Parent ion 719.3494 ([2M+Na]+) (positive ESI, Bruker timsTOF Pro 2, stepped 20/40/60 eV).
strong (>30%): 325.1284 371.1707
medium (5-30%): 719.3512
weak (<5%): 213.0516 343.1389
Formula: C17H24N4O4
